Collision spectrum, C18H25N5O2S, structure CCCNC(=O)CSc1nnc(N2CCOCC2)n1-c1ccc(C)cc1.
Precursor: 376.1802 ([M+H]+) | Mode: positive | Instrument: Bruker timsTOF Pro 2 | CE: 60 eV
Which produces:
70.0292:31[C3H4NO+] 86.0062:5[C3H4NS+] 86.0603:6[C4H8NO+] 91.0548:5[C7H7+] 104.0529:3[C4H10NS+] 105.0703:3 112.0641:3 114.0557:100 130.0654:5 131.0608:5 131.0736:16 133.0769:5 157.0762:5 158.0846:5 159.0926:7 168.0774:12 203.1183:12 214.1105:5[C8H16N5S+] 217.0552:5[C10H9N4S+] 219.0704:12[C10H11N4S+]
